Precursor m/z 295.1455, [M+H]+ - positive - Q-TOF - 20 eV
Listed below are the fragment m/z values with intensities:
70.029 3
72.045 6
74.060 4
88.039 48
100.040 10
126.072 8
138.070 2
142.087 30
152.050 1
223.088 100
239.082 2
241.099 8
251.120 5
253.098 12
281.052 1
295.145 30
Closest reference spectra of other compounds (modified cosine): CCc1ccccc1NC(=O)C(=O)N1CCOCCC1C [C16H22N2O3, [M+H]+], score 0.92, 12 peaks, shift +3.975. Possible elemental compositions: C15H19FN2O3 (+0.9 ppm), C8H16F2N8O2 (+6.1 ppm), C10H22N4O4S (+7.0 ppm); 26 CHNOPSFCl formulas within 10 ppm. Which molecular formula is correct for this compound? C15H19FN2O3. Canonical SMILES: Cc1cccc(NC(=O)C(=O)N2CCOCCC2C)c1F.
